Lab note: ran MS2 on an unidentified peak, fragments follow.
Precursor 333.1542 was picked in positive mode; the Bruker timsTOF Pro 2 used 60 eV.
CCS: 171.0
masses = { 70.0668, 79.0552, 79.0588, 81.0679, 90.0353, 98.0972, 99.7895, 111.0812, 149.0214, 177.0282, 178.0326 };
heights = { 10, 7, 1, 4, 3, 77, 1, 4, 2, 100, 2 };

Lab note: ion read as [M+H]+, so M = 333.1542 - 1.0073 = 332.1469 Da.
formula_candidates=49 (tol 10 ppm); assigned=C14H19F3N4O2; error=+2.7 ppm; rdbe=6
Consistent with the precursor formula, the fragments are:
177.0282 C6H4F3N2O+, loss of C8H16N2O
111.0812 C7H11O+, loss of C7H9F3N4O
98.0972 C6H12N+, loss of C8H8F3N3O2
81.0679 C6H9+, loss of C8H11F3N4O2
70.0668 C4H8N+, loss of C10H12F3N3O2
Fragment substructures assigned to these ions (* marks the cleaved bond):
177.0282 *C(=O)c1cc(C(F)(F)F)n(C)n1
98.0972 *C1CCCN(*)CC1
The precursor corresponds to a C14H19F3N4O2 species with structure C(C)(=O)N1CCCC(NC(=O)c2cc(C(F)(F)F)n(C)n2)CC1.
